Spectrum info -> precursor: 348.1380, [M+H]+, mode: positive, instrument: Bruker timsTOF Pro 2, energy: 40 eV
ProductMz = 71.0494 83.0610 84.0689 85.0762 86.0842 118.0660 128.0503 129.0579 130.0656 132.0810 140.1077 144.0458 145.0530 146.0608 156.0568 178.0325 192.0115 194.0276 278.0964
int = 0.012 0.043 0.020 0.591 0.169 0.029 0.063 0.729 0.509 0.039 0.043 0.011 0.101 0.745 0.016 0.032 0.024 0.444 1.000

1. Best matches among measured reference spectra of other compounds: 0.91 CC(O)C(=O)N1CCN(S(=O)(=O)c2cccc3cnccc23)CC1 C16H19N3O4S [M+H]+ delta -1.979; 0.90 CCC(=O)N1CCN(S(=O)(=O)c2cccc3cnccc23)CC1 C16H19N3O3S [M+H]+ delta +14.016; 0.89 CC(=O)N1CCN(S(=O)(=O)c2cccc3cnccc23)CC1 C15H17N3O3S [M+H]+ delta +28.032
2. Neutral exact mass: 347.1304
3. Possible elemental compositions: C17H21N3O3S (+1.0 ppm), C15H23FNO5P (+2.7 ppm), C12H16F3N7O2 (-3.0 ppm), C9H17F4N7O3 (-6.3 ppm), C15H20F3N3OS (+8.1 ppm); 70 CHNOPSFCl formulas within 10 ppm
4. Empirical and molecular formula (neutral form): C17H21N3O3S
5. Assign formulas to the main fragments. 278.0964 C13H16N3O2S+, 194.0276 C9H8NO2S+, 130.0656 C9H8N+, 129.0579 C9H7N+, 85.0762 C4H9N2+
6. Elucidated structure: CCCC(=O)N1CCN(S(=O)(=O)c2cccc3cnccc23)CC1
